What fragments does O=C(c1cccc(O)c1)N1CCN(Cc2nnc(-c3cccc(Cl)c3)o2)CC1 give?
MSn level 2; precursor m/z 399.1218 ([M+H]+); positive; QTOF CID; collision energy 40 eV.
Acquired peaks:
high (above 30% of base peak): 121.0292; 219.1121
mid (5-30%): 164.0722; 93.0342
low (below 5%): 220.1098; 98.0855; 220.1201; 190.0868; 176.0684
Ion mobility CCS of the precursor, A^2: 204.3
